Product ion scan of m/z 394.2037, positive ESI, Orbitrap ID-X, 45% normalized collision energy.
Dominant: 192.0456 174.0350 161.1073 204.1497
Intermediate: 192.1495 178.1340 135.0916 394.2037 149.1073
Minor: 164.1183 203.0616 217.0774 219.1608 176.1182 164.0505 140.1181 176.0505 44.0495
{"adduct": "[M+H]+", "neutral_mass": "393.1965", "precursor_ion": "C22H25FN5O+", "fragments": "204.1497 C12H18N3+; 192.1495 C11H18N3+; 178.1340 C10H16N3+; 174.0350 C10H5FNO+; 164.1183 C9H14N3+; 161.1073 C10H13N2+; 149.1073 C9H13N2+; 135.0916 C8H11N2+", "formula": "C22H24FN5O", "rdbe": "13", "groups": "amide, secondary amine, benzene ring, pyridine, piperidine, imidazole, aryl fluoride", "smiles": "Cc1nc(C2CCN(C(=O)c3cc(F)cc4cccnc34)CC2)c2n1CCNC2"}
